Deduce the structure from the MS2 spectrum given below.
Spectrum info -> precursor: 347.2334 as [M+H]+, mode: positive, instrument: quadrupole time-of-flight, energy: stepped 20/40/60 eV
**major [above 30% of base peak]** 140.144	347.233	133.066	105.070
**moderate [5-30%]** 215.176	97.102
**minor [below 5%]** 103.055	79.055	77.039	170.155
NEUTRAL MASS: 346.2256
PRECURSOR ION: C20H31N2O3+
FRAGMENTS: 215.176 C11H23N2O2+, 140.144 C9H18N+, 133.066 C9H9O+, 105.070 C8H9+, 103.055 C8H7+, 97.102 C7H13+, 79.055 C6H7+, 77.039 C6H5+
DIAGNOSTIC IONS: 77.039 = phenyl
FORMULA: C20H30N2O3
RDBE: 7
GROUPS: amide; alcohol; secondary amine; benzene ring
SMILES: CC(NCC1CCCCC1)C(O)C(=O)NC1CCOc2ccccc21
